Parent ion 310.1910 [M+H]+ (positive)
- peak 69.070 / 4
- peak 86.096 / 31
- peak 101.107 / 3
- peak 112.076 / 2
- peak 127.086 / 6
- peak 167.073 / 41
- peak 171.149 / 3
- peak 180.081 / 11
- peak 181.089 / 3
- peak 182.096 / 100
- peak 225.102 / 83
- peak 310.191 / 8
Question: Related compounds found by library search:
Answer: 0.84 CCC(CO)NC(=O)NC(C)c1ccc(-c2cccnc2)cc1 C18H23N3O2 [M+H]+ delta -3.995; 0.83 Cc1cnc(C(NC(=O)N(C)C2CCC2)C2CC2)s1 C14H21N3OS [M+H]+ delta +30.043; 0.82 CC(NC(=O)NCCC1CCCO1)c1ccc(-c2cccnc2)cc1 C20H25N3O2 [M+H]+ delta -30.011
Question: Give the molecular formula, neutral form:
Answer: C19H23N3O
Question: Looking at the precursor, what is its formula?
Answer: C19H24N3O+
Question: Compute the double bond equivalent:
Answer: 10
Question: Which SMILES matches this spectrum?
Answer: O=C(NC(Cc1ccccn1)c1ccccc1)N1CCCCC1
Question: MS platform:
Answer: Orbitrap ID-X
Question: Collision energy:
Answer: NCE 15/20/60 merged
